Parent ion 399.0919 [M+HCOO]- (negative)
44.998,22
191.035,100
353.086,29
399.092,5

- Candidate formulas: C17H19FO5S (-0.1 ppm), C20H16ClFN2O (+0.5 ppm), C9H14F3N8O2P (+2.1 ppm), C16H18O9 (-3.9 ppm), C8H18F4N6OS2 (+4.9 ppm); 61 CHNOPSFCl formulas within 5 ppm
- Molecular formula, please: C16H18O9
- Structural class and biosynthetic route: Polyketides; Chromanes; Chromones
- Structure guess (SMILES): Cc1cc(=O)c2c(O)cc(OC3OC(CO)C(O)C(O)C3O)cc2o1
- Compound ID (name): Undulatoside A
- In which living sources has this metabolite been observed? Sinoadina racemosa, Pancratium biflorum, Helichrysum arenarium
- Instrument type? Orbitrap ID-X
- Energy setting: NCE 15%
